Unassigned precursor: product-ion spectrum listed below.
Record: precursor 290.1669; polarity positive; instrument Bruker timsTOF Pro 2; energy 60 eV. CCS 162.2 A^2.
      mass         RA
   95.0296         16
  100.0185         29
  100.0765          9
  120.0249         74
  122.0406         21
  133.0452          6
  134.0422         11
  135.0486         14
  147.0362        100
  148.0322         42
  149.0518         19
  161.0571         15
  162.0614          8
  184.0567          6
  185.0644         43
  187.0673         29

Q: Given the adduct [M+H]+, what is the neutral mass? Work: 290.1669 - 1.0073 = 289.1596 Da.
For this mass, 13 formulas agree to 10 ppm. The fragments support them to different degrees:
C16H20FN3O +2.0 ppm, 91%
C9H17F2N9 +7.4 ppm, 29%
C11H23N5O2S +8.2 ppm, 71%
m/z 95.0296 is explained by C16H20FN3O as C6H4F+; no subformula of C11H23N5O2S matches it.
C16H20FN3O explains the most fragment signal, so it is taken as the formula (+2.0 ppm, 8 rings plus double bonds).
Subformula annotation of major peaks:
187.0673 C11H8FN2+, loss of C5H13NO
185.0644 C12H8FN+, loss of C4H13N2O
149.0518 C8H6FN2+, loss of C8H15NO
147.0362 C8H4FN2+, loss of C8H17NO
122.0406 C7H5FN+, loss of C9H16N2O
120.0249 C7H3FN+, loss of C9H18N2O
100.0185 C7H2N+, loss of C9H19FN2O
Interpreted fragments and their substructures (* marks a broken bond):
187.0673 *C1CN(c2ccc(F)cc2C#N)CC1*
122.0406 *c1ccc(F)cc1C#N
120.0249 *c1ccc(F)cc1C#N
100.0185 *c1ccc(*)c(C#N)c1
Structure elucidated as c1(F)ccc(N2CC(C)C(N3CCOCC3)C2)c(C#N)c1; its formula is C16H20FN3O.
